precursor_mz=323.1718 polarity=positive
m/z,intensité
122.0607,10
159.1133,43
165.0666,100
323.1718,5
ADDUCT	[M+H]+
NEUTRAL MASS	322.1641
FORMULA	C15H22N4O4
FRAGMENTS	165.0666 C8H9N2O2+, 159.1133 C7H15N2O2+, 122.0607 C7H8NO+
SMILES	COCC(=O)N1CCN(C(=O)NCc2cccc(OC)n2)CC1
INSTRUMENT	Bruker timsTOF Pro 2
COLLISION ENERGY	20 eV
CCS	166.3
